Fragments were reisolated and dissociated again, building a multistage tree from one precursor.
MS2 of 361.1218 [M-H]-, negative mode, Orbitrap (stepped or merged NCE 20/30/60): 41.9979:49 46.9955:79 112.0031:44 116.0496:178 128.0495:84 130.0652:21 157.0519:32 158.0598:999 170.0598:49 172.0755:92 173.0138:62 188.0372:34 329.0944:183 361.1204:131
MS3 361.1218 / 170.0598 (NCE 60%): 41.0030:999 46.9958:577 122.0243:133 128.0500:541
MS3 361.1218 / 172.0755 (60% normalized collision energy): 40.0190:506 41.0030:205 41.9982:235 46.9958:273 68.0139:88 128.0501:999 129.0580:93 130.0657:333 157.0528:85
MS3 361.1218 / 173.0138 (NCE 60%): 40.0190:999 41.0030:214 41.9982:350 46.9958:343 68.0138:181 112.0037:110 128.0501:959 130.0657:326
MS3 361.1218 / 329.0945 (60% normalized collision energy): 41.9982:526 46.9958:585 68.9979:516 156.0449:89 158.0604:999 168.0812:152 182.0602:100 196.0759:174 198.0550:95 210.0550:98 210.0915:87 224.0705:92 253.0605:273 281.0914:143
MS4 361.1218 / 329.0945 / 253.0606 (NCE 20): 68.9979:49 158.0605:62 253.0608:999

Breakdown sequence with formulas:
C18H21N2O4S-, minus C7H13NO3S gives C11H8NO-
C18H21N2O4S-, minus C7H11NO3S gives C11H10NO-
C18H21N2O4S-, minus CH4O gives C17H17N2O3S-, minus C3H8S gives C14H9N2O3-
formula	C18H22N2O4S
smiles	COC(=O)C(CCSC)NC(=O)Cn1cc(C(C)=O)c2ccccc21
